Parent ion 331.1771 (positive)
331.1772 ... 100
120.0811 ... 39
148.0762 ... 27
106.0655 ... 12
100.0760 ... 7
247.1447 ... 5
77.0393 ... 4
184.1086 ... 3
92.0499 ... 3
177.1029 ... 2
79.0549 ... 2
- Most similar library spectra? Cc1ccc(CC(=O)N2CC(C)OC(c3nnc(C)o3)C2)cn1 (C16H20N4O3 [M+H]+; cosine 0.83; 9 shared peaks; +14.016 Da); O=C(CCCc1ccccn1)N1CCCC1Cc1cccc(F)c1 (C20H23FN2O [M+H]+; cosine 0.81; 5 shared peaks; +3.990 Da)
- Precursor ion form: [M+H]+
- Formula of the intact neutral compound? C17H22N4O3
- What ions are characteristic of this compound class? 100.0760 = methylene-morpholinium
- Can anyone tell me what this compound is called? 1-[(2R,6R)-2-methyl-6-(3-methyl-1,2,4-oxadiazol-5-yl)morpholin-4-yl]-3-(5-methylpyridin-3-yl)propan-1-one
- SMILES: c1(C)cncc(CCC(=O)N2CC(C)OC(c3nc(C)no3)C2)c1
- Instrument: Bruker timsTOF Pro 2
- Collision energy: stepped 20/40/60 eV
- Collision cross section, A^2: 173.8
